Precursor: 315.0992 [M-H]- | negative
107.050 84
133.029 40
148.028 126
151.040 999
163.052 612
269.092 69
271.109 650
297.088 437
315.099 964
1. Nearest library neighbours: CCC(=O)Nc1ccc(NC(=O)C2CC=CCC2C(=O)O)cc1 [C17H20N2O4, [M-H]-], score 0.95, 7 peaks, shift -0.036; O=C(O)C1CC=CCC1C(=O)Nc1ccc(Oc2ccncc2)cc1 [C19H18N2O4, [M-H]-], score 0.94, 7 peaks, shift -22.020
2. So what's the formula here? C16H16N2O5
3. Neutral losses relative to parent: H2O (water) to 297.088; CO2 (carbon dioxide) to 271.109; CH2O2 (formic acid (or H2O + CO)) to 269.092
4. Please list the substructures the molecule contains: carboxylic acid, amide, benzene ring
5. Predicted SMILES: Cn1c(=O)oc2cc(NC(=O)C3CC=CCC3C(=O)O)ccc21
6. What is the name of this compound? 6-[(3-methyl-2-oxo-2,3-dihydro-1,3-benzoxazol-6-yl)carbamoyl]cyclohex-3-ene-1-carboxylic acid
7. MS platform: Bruker timsTOF Pro 2
8. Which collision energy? 20 eV
9. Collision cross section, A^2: 176.3
